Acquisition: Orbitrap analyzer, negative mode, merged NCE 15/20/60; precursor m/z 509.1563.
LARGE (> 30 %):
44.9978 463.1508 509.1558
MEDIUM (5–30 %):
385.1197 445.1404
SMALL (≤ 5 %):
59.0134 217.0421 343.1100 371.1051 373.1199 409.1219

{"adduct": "[M+HCOO]-", "candidate_formulas": "C20H27F3N2O5S (-2.5 ppm), C24H29ClO7 (-4.5 ppm), C14H34ClN6O3PS2 (+4.5 ppm); 149 CHNOPSFCl formulas within 5 ppm", "formula": "C24H29ClO7", "class": "Benzenoids / Benzene and substituted derivatives", "name": "Bexagliflozin", "smiles": "c1cc(Cl)c(Cc2ccc(OCCOC3CC3)cc2)cc1C1OC(CO)C(O)C(O)C1O"}
